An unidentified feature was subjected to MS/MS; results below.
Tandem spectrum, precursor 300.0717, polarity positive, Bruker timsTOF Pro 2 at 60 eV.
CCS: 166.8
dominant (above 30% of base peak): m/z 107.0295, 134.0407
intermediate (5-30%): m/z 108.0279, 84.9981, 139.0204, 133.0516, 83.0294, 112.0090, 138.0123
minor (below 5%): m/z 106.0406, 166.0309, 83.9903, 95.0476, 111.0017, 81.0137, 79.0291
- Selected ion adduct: [M+H]+
- What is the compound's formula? C14H10FN5S
- Output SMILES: Cn1ncc2c(SCc3cc(C#N)ccc3F)ncnc21
